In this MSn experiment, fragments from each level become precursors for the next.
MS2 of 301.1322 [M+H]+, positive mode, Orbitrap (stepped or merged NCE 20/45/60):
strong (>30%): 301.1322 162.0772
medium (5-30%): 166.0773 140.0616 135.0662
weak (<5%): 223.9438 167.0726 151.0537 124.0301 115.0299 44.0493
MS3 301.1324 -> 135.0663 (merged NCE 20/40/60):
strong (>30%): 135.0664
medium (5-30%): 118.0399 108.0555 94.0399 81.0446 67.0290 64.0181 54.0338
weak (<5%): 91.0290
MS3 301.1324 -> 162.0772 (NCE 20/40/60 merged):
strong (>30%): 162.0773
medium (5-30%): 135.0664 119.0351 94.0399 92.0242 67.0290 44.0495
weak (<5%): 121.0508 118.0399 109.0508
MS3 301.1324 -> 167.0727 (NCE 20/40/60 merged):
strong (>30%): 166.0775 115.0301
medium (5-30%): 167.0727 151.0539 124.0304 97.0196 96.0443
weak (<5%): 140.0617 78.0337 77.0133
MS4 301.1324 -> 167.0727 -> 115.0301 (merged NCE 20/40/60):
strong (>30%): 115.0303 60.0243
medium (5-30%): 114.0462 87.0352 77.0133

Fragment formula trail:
C13H14FN8+ -(C7H7FN4)-> C6H7N4+
C13H14FN8+ -(C6H6FN3)-> C7H8N5+
C13H14FN8+ -(C6H6N4)-> C7H8FN4+
formula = C13H13FN8
smiles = Fc1cnc(N2CCN(c3ncnc4nc[nH]c34)CC2)nc1
